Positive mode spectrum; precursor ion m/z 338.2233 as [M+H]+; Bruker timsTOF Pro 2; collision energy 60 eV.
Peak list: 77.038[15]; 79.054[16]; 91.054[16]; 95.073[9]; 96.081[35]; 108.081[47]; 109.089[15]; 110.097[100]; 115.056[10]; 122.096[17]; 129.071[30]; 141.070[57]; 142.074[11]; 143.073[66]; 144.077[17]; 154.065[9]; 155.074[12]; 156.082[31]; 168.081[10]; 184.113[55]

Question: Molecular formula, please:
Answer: C21H27N3O
Question: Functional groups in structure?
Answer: amide; secondary amine; tertiary amine; benzene ring; piperidine
Question: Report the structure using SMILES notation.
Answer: c1cccc2cccc(N(CC)C(=O)CN3CCC4(CCN4)CC3)c12
